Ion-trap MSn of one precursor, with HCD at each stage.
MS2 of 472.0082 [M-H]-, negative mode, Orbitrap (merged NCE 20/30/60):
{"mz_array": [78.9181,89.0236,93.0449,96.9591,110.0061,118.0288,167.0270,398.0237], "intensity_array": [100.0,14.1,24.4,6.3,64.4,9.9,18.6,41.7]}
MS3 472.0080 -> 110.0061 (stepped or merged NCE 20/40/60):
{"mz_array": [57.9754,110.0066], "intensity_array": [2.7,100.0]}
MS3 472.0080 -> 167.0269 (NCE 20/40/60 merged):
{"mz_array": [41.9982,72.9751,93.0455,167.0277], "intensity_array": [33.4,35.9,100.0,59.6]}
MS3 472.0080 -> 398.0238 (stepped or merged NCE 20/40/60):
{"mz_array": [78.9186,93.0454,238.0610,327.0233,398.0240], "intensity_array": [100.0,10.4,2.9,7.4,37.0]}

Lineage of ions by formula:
C19H15BrN5O3S- -(C14H11BrN4O3)-> C5H4NS-
{"formula": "C19H16BrN5O3S", "smiles": "Cn1ncc(Br)c1C(=O)Oc1cccc(C=NNC(=O)CSc2ccccn2)c1"}
